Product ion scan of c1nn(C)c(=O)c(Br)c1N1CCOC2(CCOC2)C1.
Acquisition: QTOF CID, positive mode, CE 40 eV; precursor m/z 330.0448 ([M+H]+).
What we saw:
150.0670 | 13
152.0825 | 51
201.9744 | 45
215.9772 | 24
220.1088 | 41
229.9931 | 100
260.0037 | 21
330.0452 | 75
Collision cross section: 159.8
